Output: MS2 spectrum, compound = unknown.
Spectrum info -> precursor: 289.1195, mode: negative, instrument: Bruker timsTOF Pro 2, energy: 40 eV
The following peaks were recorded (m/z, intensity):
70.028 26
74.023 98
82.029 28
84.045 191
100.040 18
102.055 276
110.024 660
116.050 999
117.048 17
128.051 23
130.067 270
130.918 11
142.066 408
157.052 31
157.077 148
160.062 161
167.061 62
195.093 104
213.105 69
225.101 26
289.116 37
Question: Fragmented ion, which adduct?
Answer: [M-H]-
Question: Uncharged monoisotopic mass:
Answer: 290.1267
Question: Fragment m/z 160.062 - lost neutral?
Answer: C9H7N
Question: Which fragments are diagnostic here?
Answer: 74.023 = glycinate
Question: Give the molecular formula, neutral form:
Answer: C15H18N2O4
Question: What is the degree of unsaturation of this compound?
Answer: 8
Question: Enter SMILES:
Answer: COC(C)C(=O)NC(Cc1c[nH]c2ccccc12)C(=O)O
